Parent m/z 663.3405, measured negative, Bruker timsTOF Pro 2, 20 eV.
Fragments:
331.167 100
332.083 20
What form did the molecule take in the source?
[2M-H]-
Elemental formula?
C18H24N2O4
MS2 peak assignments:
331.167 C18H23N2O4-
